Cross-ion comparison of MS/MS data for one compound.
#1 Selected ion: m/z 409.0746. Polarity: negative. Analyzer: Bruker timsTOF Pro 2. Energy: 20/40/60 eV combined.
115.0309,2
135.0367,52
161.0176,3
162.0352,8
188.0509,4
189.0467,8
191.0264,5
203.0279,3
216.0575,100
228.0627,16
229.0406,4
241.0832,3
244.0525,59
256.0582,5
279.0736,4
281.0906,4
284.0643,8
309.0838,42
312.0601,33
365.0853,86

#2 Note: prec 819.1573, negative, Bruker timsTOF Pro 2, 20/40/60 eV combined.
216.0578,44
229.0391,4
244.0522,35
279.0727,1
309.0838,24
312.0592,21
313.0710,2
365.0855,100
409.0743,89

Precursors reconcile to 410.0819 from 409.0746 as [M-H]-, 410.0823 from 819.1573 as [2M-H]-.
{"formula": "C20H12F2N4O4", "fragments": "from the [2M-H]- precursor, 365.0855 C19H11F2N4O2-; 312.0592 C16H8F2N3O2-; 244.0522 C15H6N3O-; 216.0578 C11H7FN3O-", "smiles": "O=C1CCC2(C(=O)O)N1c1ccc(F)cc1-c1nc(=O)c(-c3ccc(F)cc3)nn12"}
